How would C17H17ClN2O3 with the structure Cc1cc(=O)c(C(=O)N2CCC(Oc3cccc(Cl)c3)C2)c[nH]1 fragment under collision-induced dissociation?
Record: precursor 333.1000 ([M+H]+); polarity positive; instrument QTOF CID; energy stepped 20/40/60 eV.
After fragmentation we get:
mass/charge:
70.0660 80.0504 92.0505 108.0454 136.0402 154.0505 198.0689 333.1006
height:
3 8 10 6 84 2 71 100
assignment:
[C4H8N+] [C5H6N+] [C6H6N+] [C6H6NO+] [C7H6NO2+] - [C10H13ClNO+] [C17H18ClN2O3+]
